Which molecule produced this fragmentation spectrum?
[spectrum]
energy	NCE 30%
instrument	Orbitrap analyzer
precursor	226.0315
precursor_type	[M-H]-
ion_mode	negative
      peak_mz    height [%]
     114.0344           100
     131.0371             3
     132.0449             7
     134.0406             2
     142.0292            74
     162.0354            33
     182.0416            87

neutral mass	227.0394
precursor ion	C10H6F2NO3-
fragments	182.0416 C9H6F2NO-; 162.0354 C9H5FNO-; 142.0292 C9H4NO-; 132.0449 C8H6NO-; 114.0344 C8H4N-
neutral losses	CO2 (carbon dioxide) to 182.0416
formula	C10H7F2NO3
rdbe	7
groups	carboxylic acid; benzene ring; indole
smiles	c1ccc(OC(F)F)c2cc(C(=O)O)[nH]c12
